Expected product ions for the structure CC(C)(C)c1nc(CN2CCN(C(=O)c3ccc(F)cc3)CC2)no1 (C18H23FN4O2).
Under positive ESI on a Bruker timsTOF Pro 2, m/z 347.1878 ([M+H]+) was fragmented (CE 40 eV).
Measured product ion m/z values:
95.0299 -> 6 (C6H4F+)
123.0251 -> 100 (C7H4FO+)
166.0671 -> 12 (C9H9FNO+)
192.0823 -> 4 (C11H11FNO+)
221.1089 -> 14 (C12H14FN2O+)
Ion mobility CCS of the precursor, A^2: 192.1
